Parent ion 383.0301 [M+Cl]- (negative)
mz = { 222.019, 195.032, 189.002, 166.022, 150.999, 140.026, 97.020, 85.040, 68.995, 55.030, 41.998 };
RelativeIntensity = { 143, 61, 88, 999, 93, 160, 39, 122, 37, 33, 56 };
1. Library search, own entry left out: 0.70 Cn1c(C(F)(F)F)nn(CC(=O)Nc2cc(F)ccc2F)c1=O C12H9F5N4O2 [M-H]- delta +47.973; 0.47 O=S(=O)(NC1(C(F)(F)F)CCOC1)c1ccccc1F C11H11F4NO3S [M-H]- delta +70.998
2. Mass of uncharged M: 348.0601
3. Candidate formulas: C18H11F3O4 (-0.7 ppm), C13H12ClF3N4O2 (+1.8 ppm), C13H14F6O2S (-3.4 ppm), C11H18ClFO9 (-4.7 ppm); 65 CHNOPSFCl formulas within 5 ppm
4. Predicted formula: C13H12ClF3N4O2
5. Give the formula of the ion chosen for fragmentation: C13H12Cl2F3N4O2-
6. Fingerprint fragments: 41.998 = cyanate
7. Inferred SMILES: Cc1ccc(NC(=O)Cn2nc(C(F)(F)F)n(C)c2=O)cc1Cl
8. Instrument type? Orbitrap ID-X
9. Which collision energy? NCE 60%
